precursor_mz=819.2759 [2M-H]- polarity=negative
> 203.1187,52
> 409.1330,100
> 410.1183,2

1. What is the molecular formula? C21H22N4O3S
2. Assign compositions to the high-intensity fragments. 203.1187 C12H15N2O-
3. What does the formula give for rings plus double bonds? 13
4. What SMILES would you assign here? COc1cccc2sc(NC(=O)N3CCC(C(=O)Nc4ccccc4)CC3)nc12
5. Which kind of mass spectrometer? Bruker timsTOF Pro 2
6. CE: 20/40/60 eV combined
7. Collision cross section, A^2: 273.2
